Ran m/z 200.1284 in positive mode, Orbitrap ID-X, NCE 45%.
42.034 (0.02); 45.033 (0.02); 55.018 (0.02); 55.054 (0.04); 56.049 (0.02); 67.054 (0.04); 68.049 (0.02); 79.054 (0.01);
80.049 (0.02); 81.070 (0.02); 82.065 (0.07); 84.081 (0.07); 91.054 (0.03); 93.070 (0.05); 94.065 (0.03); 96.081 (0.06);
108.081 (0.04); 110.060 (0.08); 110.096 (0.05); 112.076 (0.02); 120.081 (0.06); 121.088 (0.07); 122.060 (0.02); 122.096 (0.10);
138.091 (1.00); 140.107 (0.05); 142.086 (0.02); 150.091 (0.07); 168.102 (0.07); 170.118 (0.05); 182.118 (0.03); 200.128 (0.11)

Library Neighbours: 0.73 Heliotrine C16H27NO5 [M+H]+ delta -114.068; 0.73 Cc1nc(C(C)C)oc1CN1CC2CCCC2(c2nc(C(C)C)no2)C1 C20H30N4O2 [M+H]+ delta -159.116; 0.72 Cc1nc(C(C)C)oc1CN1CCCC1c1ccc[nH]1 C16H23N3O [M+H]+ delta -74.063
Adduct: [M+H]+
Formula: C10H17NO3
Diagnostic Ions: 84.081 = tetrahydropyridinium (piperidine type)
Class: Quinuclidines / Quinuclidones
Smiles: COCC1(CO)C(=O)C2CCN1CC2
Name: 2-(Hydroxymethyl)-2-(methoxymethyl)-1-azabicyclo(2.2.2)octan-3-one
